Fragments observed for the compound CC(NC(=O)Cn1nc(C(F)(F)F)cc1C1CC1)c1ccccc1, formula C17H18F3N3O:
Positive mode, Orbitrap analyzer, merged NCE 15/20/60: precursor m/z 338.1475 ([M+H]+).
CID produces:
79.054 [7] <C6H7+>
95.049 [2]
103.054 [5] <C8H7+>
105.069 [100] <C8H9+>
169.057 [5] <C8H7F2N2+>
189.063 [5] <C8H8F3N2+>
234.085 [32] <C9H11F3N3O+>
